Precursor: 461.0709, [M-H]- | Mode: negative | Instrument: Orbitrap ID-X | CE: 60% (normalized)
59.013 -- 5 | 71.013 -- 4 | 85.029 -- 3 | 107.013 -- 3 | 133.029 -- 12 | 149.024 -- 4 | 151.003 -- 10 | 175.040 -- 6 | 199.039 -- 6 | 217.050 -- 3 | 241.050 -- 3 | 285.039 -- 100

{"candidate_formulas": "C18H24ClN2O6PS (+0.1 ppm), C23H15FN4O4S (-3.5 ppm), C21H18O12 (-3.6 ppm), C24H13F3N4OS (+4.2 ppm), C11H20F5N4O6PS (+4.4 ppm); 210 CHNOPSFCl formulas within 5 ppm", "formula": "C21H18O12", "fragments": "285.039 C15H9O6-, 175.040 C10H7O3-, 151.003 C7H3O4-, 133.029 C8H5O2-, 59.013 C2H3O2-", "diagnostic_ions": "151.003 = flavonoid A-ring RDA ion (1,3A-); 59.013 = acetate or sugar cross-ring ion", "rdbe": "13", "np_class": "Shikimates and Phenylpropanoids > Flavonoids > Flavones", "groups": "carboxylic acid, phenol, alcohol, glycoside, benzene ring", "smiles": "O=C(O)C1OC(Oc2cc(O)c3c(=O)cc(-c4ccc(O)c(O)c4)oc3c2)C(O)C(O)C1O", "name": "Luteolin-7-glucuronide", "reported_from": "Cynara cardunculus, Sonchus arvensis, Tanacetum parthenium, Origanum vulgare and 72 more"}
